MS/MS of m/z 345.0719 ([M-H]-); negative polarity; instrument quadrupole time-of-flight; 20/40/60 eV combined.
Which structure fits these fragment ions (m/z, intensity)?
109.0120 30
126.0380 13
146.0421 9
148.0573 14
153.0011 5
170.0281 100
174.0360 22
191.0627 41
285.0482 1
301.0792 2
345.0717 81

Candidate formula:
C17H15FN2O3S
Canonical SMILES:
c1cc(F)cc2c(CC(=O)NC(CC(=O)O)c3cccs3)c[nH]c12
